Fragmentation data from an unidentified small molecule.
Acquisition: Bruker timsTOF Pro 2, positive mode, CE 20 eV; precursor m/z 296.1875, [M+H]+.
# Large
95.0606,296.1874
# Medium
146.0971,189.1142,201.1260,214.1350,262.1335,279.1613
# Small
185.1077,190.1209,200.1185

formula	C17H21N5
smiles	CCc1c(NCc2cn(C)cn2)cnn1-c1ccccc1C
name	5-ethyl-N-[(1-methyl-1H-imidazol-4-yl)methyl]-1-(2-methylphenyl)-1H-pyrazol-4-amine
